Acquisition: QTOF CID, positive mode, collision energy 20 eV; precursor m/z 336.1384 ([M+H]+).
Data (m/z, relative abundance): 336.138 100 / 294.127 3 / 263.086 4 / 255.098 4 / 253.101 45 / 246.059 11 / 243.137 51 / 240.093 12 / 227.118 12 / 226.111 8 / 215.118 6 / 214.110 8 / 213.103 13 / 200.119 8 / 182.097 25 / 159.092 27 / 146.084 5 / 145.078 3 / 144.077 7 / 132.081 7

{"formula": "C16H21N3O3S", "groups": "aniline nitrogen, sulfonamide, benzene ring", "smiles": "CCS(=O)(=O)N1CCc2c(cccc2NCc2cc(C)on2)C1"}
